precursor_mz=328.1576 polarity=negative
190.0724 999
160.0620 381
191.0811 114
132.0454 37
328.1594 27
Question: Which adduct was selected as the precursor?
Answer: [M-H]-
Question: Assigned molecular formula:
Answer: C17H20FN5O
Question: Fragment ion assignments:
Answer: 191.0811 C8H9N5O-; 190.0724 C8H8N5O-; 160.0620 C7H6N5-
Question: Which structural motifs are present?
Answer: methoxy; benzene ring; pyrimidine; aryl fluoride
Question: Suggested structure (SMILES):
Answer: COCc1cc(NCC(C)(C)c2ccc(F)cc2)n2ncnc2n1
Question: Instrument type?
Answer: Bruker timsTOF Pro 2
Question: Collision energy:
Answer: 40 eV
Question: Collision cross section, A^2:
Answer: 183.9
